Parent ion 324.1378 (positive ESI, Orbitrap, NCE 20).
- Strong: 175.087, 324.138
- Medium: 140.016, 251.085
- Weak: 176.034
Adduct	[M+H]+
Neutral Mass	323.1304
Candidate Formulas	C13H15F2N7O (-0.3 ppm), C15H21N3O3S (+0.5 ppm), C12H19F6NO2 (-4.6 ppm); 19 CHNOPSFCl formulas within 5 ppm
Formula	C15H21N3O3S
Precursor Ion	C15H22N3O3S+
Smiles	CS(=O)(=O)C1CCN(C(=O)c2cccnc2N2CCCC2)C1
